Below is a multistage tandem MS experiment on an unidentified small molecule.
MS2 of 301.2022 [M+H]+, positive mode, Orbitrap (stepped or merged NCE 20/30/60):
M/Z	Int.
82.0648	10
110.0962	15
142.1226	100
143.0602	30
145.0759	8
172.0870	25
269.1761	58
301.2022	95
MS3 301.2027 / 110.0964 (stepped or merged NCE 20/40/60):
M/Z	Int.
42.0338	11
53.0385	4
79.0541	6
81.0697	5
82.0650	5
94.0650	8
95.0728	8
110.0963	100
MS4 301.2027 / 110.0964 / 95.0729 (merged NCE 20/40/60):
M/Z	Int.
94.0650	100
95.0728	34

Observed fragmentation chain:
C17H25N4O+, minus C10H13N3O gives C7H12N+, minus CH3 gives C6H9N+
Elemental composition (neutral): C17H24N4O
Which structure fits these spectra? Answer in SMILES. c12ccccc1nc(C)c(NCC1(COC)CCNCC1)n2
